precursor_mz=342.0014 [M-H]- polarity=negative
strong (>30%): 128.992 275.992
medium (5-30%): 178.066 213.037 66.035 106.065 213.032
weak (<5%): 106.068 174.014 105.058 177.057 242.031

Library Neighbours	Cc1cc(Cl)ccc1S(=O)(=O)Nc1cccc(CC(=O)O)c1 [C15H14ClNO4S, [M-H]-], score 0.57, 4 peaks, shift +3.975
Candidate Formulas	C14H11ClFNO4S (+1.6 ppm), C17H10ClNO3S (+4.9 ppm), C8H11F5NO4PS (+5.9 ppm), C12H11Cl2N5OS (+7.4 ppm); 108 CHNOPSFCl formulas within 10 ppm
Formula	C14H11ClFNO4S
Precursor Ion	C14H10ClFNO4S-
Smiles	O=C(O)Cc1cccc(NS(=O)(=O)c2cc(Cl)ccc2F)c1
Instrument	Bruker timsTOF Pro 2
Collision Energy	60 eV
Ccs	170.7
